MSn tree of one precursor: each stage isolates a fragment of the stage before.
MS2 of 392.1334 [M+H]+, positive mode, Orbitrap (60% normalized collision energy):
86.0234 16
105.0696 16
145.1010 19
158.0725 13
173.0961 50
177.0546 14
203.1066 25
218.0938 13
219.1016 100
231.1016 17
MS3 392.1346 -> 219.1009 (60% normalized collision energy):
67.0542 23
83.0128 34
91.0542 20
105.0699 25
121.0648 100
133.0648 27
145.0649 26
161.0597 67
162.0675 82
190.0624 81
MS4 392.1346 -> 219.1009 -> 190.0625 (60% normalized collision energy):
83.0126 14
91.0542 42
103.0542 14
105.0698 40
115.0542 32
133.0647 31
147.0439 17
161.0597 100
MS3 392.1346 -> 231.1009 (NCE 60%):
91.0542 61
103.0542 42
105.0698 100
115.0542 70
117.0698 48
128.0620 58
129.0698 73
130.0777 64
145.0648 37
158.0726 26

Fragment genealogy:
C19H22NO8+ -(C6H7NO5)-> C13H15O3+ -(C2H5)-> C11H10O3+
C19H22NO8+ -(C5H7NO5)-> C14H15O3+
Q: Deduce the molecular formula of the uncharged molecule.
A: C19H21NO8
Q: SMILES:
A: CCCc1cc(=O)oc2c(C)c(OCC(=O)NC(CC(=O)O)C(=O)O)ccc12
Q: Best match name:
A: EiM07-16913
